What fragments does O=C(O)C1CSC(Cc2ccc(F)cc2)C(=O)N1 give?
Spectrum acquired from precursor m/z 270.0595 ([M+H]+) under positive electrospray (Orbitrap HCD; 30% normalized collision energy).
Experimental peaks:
        MZ        int      label
   73.0283          4    C3H5O2+
   76.0214          4    C2H6NS+
  109.0448          8     C7H6F+
  138.0713         33    C8H9FN+
  153.0168        100    C8H6FS+
  161.0140          4  C5H7NO3S+
  196.0589         11 C10H11FNS+
  242.0644         16 C11H13FNO2S+
